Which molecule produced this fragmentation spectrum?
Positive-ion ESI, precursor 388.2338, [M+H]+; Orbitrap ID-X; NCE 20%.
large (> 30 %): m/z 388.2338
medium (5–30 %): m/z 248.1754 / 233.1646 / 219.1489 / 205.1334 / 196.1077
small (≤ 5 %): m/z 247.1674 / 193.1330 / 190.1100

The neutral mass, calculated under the [M+H]+ assumption, is 388.2338 - 1.0073 = 387.2265 Da.
My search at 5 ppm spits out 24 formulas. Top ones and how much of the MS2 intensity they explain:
C14H30N9O2P +1.3 ppm, 100%
C20H29N5O3 -1.3 ppm, 100%
C17H30FN5O4 -4.3 ppm, 100%
C18H28F3N5O +5.0 ppm, 100%
Candidate C20H29N5O3 preferred (-1.3 ppm, RDBE 9); candidates such as C14H30N9O2P achieve the same coverage only with more heteroatom kinds.
Breaking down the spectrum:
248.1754 C14H22N3O+, loss of C6H8N2O2
233.1646 C14H21N2O+, loss of C6H9N3O2
219.1489 C13H19N2O+, loss of C7H11N3O2
205.1334 C12H17N2O+, loss of C8H13N3O2
196.1077 C9H14N3O2+, loss of C11H16N2O
The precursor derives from urapidil (C20H29N5O3), SMILES COc1ccccc1N1CCN(CCCNc2cc(=O)n(C)c(=O)n2C)CC1.
Predicted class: Piperazines
